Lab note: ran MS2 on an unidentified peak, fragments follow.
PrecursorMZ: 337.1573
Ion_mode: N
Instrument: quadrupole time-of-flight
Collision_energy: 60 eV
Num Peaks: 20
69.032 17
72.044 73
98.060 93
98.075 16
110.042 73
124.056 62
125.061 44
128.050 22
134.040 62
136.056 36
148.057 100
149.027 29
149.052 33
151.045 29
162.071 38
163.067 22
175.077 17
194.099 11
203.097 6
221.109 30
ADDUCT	[M-H]-
FORMULA	C17H23FN2O4
SMILES	CC(C(=O)O)C(=O)NC(C)c1cc(F)ccc1N1CCC(O)CC1
